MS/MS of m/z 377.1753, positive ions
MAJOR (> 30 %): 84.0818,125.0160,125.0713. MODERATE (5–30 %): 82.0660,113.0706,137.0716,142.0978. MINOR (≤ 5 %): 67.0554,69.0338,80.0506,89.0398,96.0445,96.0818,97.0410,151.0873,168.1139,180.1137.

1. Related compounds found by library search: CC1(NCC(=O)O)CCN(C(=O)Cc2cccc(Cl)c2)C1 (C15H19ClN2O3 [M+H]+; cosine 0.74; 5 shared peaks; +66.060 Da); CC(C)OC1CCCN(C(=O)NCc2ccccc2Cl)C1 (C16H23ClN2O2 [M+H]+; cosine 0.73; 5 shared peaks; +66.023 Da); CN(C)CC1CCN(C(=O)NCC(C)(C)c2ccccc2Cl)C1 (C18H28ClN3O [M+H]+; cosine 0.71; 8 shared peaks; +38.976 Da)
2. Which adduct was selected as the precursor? [M+H]+
3. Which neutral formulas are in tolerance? C19H25ClN4O2 (+3.8 ppm), C15H29N4O3PS (-4.7 ppm), C14H26Cl2N8 (+6.0 ppm), C20H20N6O2 (+8.6 ppm); 94 CHNOPSFCl formulas within 10 ppm
4. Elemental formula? C19H25ClN4O2
5. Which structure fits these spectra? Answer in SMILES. O=C(Cc1cccc(Cl)c1)N1CCC2C(C1)NC(=O)N2C1CCNCC1
6. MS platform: Bruker timsTOF Pro 2
7. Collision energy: 60 eV
8. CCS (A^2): 179.7
